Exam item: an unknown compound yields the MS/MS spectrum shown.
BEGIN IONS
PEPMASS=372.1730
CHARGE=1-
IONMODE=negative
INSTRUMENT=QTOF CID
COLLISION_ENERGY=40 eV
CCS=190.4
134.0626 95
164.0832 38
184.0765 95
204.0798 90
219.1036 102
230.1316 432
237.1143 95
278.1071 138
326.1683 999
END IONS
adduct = [M+HCOO]-
formula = C19H22FN3O
smiles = Cn1cc(C2CC2C(=O)NC2(c3ccc(F)cc3)CCCC2)cn1
